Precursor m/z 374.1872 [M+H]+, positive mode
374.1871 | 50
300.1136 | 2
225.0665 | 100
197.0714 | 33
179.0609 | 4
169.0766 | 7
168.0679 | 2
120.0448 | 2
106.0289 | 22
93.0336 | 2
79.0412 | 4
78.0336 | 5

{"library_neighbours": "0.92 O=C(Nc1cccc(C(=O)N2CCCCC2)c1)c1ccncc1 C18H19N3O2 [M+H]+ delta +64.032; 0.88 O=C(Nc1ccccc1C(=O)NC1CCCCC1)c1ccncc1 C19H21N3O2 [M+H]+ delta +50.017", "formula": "C23H23N3O2", "fragments": "225.0665 C13H9N2O2+; 197.0714 C12H9N2O+; 179.0609 C12H7N2+; 169.0766 C11H9N2+; 106.0289 C6H4NO+; 79.0412 C5H5N+; 78.0336 C5H4N+", "smiles": "c1cc(C(=O)Nc2cccc(C(=O)N(CCCC)c3ccccc3)c2)ccn1", "name": "N-{3-[butyl(phenyl)carbamoyl]phenyl}pyridine-4-carboxamide", "instrument": "Bruker timsTOF Pro 2", "collision_energy": "stepped 20/40/60 eV", "ccs": "196.3"}
